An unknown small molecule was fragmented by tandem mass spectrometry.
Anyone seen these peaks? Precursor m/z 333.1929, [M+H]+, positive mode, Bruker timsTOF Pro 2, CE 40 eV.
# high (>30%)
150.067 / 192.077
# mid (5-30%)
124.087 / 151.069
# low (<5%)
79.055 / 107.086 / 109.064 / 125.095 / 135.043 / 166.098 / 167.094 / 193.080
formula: C17H24N4O3
smiles: c1nc(N(C)C(C)=O)ccc1NC(=O)NC1CCCC2OCCC12
